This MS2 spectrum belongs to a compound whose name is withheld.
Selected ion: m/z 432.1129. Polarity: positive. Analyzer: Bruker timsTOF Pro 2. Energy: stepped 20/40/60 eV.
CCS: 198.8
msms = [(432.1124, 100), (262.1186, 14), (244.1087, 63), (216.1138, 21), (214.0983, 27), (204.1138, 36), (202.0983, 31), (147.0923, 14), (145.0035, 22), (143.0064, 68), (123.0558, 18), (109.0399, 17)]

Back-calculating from [M+H]+, 432.1129 - 1.0073 yields a neutral mass of 431.1056 Da.
Accurate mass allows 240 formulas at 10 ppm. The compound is C21H19ClFN3O4 (+1.9 ppm, 13 rings plus double bonds).
Peak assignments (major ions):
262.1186 C13H16N3O3+, loss of C8H4ClFO
143.0064 C7H5ClF+, loss of C14H15N3O4
109.0399 C5H5N2O+, loss of C16H15ClFNO3
Interpreted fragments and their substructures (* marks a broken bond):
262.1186 *OCC(=O)Nc1c(C)n(C)n(-c2ccccc2)c1=O
143.0064 *Cc1c(F)cccc1Cl
109.0399 *c1c(C)n(C)n(*)c1=O
Candidate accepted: Cc1c(NC(=O)COC(=O)Cc2c(F)cccc2Cl)c(=O)n(-c2ccccc2)n1C, C21H19ClFN3O4.
